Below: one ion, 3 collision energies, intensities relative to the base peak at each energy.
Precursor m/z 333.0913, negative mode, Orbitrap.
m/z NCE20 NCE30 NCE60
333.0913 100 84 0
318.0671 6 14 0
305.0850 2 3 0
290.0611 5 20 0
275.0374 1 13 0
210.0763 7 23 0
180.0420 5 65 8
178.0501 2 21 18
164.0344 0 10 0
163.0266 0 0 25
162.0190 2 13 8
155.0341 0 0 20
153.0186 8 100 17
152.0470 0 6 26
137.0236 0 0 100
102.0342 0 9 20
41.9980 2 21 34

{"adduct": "[M-H]-", "formula": "C16H18N2O4S", "smiles": "COc1cc(C(=O)NN=Cc2ccsc2C)cc(OC)c1OC"}
